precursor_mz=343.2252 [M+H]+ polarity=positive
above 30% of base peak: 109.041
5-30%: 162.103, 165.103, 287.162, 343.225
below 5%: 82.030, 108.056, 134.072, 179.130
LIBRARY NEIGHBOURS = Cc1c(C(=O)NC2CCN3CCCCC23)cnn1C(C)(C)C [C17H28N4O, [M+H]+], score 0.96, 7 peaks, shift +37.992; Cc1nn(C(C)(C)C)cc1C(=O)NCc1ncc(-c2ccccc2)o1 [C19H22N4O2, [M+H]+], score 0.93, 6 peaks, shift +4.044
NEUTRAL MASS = 342.2168
FORMULA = C18H26N6O
FRAGMENTS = 287.162 C14H19N6O+, 165.103 C9H13N2O+, 162.103 C9H12N3+, 134.072 C7H8N3+, 109.041 C5H5N2O+
NEUTRAL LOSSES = C4H8 (butene) to 287.162
GROUPS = amide, piperidine, pyrazole, pyrimidine
SMILES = c1cnc(N2CCCC(NC(=O)c3cnn(C(C)(C)C)c3C)C2)nc1
INSTRUMENT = Bruker timsTOF Pro 2
COLLISION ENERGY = stepped 20/40/60 eV
CCS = 186.8
